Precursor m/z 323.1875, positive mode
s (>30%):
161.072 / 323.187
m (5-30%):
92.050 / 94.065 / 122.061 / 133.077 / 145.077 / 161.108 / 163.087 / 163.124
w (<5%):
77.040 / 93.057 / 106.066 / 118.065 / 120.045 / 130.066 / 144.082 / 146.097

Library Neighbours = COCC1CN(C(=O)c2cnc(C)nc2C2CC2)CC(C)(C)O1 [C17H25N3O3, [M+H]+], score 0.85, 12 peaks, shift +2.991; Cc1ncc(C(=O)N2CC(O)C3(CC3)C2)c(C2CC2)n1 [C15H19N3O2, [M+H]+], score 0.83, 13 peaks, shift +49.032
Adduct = [M+H]+
Formula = C19H22N4O
Smiles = Cc1ncc(C(=O)N2CCC(Cc3ccncc3)C2)c(C2CC2)n1
Instrument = Bruker timsTOF Pro 2
Collision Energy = 20/40/60 eV combined
Ccs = 179.4
